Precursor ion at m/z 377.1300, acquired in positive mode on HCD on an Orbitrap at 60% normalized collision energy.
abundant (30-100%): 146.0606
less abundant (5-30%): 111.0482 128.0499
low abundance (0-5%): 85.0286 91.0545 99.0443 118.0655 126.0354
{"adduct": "[M+H]+", "formula": "C22H17FN2O3", "smiles": "c1ccc2c(c1)NC(=O)CC2C(=O)Nc1c(F)cccc1Oc1ccccc1"}
